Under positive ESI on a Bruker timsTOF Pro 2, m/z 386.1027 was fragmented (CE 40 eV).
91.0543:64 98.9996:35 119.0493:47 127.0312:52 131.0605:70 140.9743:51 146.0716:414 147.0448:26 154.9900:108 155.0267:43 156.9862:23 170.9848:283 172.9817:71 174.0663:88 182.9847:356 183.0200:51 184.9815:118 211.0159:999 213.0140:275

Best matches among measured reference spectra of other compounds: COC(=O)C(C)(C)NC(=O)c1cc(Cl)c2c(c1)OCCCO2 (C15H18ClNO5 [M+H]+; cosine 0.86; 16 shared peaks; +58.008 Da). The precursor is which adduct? [M+H]+. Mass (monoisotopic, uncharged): 385.0942. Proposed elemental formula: C18H16ClN5O3. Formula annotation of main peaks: 211.0159 C10H8ClO3+, 182.9847 C8H4ClO3+, 170.9848 C7H4ClO3+, 154.9900 C7H4ClO2+, 91.0543 C7H7+. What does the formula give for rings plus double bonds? 13. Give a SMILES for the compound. Cc1c(NC(=O)c2cc(Cl)c3c(c2)OCCCO3)cccc1-n1cnnn1. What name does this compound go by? 9-chloro-N-[2-methyl-3-(1H-1,2,3,4-tetrazol-1-yl)phenyl]-3,4-dihydro-2H-1,5-benzodioxepine-7-carboxamide.
